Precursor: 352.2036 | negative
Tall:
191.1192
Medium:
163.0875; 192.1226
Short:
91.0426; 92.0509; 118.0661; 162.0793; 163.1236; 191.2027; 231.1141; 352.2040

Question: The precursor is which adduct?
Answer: [M-H]-
Question: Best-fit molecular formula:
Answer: C21H27N3O2
Question: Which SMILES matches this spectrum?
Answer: CCN(CC)C(=O)c1cccc(NC(=O)CNC(C)c2ccccc2)c1
Question: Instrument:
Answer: Bruker timsTOF Pro 2
Question: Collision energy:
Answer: 40 eV
Question: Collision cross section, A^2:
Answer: 197.1
